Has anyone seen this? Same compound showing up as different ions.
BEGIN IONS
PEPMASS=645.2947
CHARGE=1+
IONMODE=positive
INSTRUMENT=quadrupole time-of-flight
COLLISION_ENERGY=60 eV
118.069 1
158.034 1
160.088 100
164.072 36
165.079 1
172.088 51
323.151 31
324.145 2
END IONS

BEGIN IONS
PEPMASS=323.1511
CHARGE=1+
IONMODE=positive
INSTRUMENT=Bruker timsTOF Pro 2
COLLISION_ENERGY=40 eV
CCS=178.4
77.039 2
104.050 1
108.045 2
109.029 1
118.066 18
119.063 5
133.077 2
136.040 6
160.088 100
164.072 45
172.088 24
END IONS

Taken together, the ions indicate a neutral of 322.1437 from 645.2947 as [2M+H]+, 322.1438 from 323.1511 as [M+H]+.
formula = C18H18N4O2
fragments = from the [2M+H]+ precursor, 323.151 C18H19N4O2+, 172.088 C10H10N3+, 164.072 C9H10NO2+, 160.088 C9H10N3+
smiles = Cn1c(CNc2cccc3c2OCCO3)nnc1-c1ccccc1
